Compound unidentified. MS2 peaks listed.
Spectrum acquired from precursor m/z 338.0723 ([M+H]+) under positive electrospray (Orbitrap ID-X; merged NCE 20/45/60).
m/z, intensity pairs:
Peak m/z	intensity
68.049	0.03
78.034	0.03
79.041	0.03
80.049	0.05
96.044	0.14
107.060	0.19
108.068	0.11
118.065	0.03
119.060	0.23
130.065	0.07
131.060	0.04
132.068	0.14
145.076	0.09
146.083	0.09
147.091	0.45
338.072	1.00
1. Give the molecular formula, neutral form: C15H16ClN3O2S
2. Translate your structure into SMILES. O=S(=O)(NC1CCN(c2ccccn2)C1)c1cccc(Cl)c1
